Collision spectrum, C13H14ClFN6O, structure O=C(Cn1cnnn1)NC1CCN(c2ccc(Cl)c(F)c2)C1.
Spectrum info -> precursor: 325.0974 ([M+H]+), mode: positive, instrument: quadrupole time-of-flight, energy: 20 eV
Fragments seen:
strong (>30%): 198.0487
medium (5-30%): 140.0825 156.0016 158.0172 196.0328
weak (<5%): 100.0513 172.0335 225.0596
CCS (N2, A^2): 177.7
